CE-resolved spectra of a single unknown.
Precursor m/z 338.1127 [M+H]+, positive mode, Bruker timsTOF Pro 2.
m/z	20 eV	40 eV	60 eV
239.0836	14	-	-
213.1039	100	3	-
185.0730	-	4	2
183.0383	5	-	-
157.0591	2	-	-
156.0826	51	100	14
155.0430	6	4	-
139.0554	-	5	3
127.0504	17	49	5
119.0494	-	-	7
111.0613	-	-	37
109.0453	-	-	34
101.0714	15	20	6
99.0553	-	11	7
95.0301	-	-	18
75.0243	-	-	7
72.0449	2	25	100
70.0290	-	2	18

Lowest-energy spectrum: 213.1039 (C10H14FN2O2+) on top. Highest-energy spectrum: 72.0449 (C3H6NO+) on top.
Question: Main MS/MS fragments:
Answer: 239.0836 C11H12FN2O3+, 213.1039 C10H14FN2O2+, 127.0504 C5H7N2O2+, 109.0453 C7H6F+, 101.0714 C4H9N2O+, 99.0553 C4H7N2O+, 72.0449 C3H6NO+, 70.0290 C3H4NO+
Question: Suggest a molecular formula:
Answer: C13H15F4N3O3
Question: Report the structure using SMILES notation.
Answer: O=C(CNC(=O)NCCOc1ccc(F)cc1)NCC(F)(F)F
